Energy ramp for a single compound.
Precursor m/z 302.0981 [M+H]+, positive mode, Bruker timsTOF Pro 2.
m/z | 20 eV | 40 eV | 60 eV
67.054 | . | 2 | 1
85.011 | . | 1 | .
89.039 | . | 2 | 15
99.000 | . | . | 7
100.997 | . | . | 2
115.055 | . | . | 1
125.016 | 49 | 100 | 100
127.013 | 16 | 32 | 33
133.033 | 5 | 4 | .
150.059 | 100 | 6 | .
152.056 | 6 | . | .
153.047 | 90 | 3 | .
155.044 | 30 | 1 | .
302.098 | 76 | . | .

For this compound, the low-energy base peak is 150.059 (C5H12NO2S+) and the high-energy base peak is 125.016 (C7H6Cl+).
Question: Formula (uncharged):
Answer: C14H20ClNO2S
Question: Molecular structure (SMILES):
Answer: c1cc(Cl)ccc1CC(C)NCC1CCCS1(=O)=O
